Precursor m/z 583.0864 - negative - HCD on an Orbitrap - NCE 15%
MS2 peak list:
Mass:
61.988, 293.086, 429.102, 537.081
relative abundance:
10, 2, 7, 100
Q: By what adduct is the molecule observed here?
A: [M+HCOO]-
Q: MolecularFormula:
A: C30H18O10
Q: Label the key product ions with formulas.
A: 537.081 C30H17O10-
Q: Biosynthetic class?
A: Shikimates and Phenylpropanoids > Flavonoids > Flavones
Q: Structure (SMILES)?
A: Oc1cc(O)c2c(=O)cc(-c3ccc(O)cc3)oc2c1-c1c(-c2ccc(O)cc2)oc2cc(O)cc(O)c2c1=O
Q: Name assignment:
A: 3,8'-Biapigenin
Q: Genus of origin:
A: Hypericum
